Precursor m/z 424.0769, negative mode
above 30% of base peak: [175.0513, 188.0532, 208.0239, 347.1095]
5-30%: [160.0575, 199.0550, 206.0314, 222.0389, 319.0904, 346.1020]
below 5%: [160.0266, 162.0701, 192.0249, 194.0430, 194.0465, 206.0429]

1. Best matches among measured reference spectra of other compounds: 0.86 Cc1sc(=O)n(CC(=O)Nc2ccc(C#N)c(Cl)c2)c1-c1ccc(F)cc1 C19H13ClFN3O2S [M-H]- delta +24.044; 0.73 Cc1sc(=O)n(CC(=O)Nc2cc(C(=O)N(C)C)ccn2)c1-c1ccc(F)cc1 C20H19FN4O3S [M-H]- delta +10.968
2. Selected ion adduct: [M-H]-
3. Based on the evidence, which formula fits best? C21H16FN3O4S
4. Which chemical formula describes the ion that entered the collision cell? C21H15FN3O4S-
5. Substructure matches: amide, imide, benzene ring, thiazole, aryl fluoride
6. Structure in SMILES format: C(C(=O)Nc1ccc2c(c1)C(=O)N(C)C2=O)n1c(-c2ccc(F)cc2)c(C)sc1=O
7. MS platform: Bruker timsTOF Pro 2
8. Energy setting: 40 eV
9. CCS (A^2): 199.5
